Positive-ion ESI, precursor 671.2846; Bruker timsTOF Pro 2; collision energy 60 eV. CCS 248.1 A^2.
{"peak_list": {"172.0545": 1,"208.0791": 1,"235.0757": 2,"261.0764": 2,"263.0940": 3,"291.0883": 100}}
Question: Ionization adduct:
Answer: [2M+H]+
Question: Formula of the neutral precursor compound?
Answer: C18H17N5O2
Question: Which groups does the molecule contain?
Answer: amide, benzene ring
Question: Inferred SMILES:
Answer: CN(C)C(=O)c1cccc(NC(=O)c2cccc(-c3ncn[nH]3)c2)c1
